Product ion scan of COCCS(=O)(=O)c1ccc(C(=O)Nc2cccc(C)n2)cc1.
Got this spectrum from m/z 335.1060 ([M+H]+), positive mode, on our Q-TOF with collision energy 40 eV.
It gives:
strong (>30%): 92.049 [C6H6N+] 105.034 [C7H5O+]
medium (5-30%): 65.039 77.038 [C6H5+] 110.060 121.029 135.045 194.084 212.095 227.038 [C10H11O4S+]
weak (<5%): 166.086 317.097 [C16H17N2O3S+]
CCS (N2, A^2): 184.0
